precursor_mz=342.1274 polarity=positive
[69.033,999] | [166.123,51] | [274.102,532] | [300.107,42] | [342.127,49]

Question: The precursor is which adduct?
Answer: [M+H]+
Question: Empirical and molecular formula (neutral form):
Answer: C15H20FN3O3S
Question: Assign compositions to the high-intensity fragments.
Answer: 274.102 C11H17FN3O2S+; 166.123 C10H16NO+; 69.033 C4H5O+
Question: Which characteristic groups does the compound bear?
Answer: amide, sulfonamide, pyridine, piperazine, aryl fluoride
Question: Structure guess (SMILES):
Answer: CC1(C)CN(C(=O)C2CC2)CCN1S(=O)(=O)c1cncc(F)c1
Question: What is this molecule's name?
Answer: 4-cyclopropanecarbonyl-1-[(5-fluoropyridin-3-yl)sulfonyl]-2,2-dimethylpiperazine
Question: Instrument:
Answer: Orbitrap ID-X
Question: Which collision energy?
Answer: 30% (normalized)
